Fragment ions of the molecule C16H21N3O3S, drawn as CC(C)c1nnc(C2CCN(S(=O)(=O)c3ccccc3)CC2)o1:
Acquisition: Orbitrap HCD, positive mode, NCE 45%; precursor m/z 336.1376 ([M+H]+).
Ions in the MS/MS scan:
- s, > 30 %: 82.0650 [C5H8N+] / 139.0865 [C7H11N2O+] / 83.0728 [C5H9N+] / 95.0490 / 153.1021 [C8H13N2O+]
- m, 5–30 %: 141.0004 [C6H5O2S+] / 336.1375 [C16H22N3O3S+] / 152.0943 [C8H12N2O+] / 195.1365 [C10H17N3O+] / 105.0445 [C6H5N2+] / 194.1288 [C10H16N3O+] / 107.0602 [C6H7N2+] / 57.0572 [C3H7N+] / 165.1022 [C9H13N2O+] / 91.0541 / 126.0786 [C6H10N2O+]
